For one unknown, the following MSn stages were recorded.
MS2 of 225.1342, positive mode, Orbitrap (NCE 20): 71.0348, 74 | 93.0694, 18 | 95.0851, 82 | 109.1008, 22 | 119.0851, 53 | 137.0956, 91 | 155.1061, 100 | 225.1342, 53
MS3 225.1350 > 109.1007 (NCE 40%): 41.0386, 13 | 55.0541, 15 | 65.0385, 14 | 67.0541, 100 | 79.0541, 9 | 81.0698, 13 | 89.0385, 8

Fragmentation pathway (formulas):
C10H17N4O2+ -(C2H4N4O2)-> C8H13+
1. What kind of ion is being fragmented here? [M+H]+
2. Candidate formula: C10H16N4O2
3. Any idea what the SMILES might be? C1CCCCC1(CC(=O)O)Cn1cnnn1
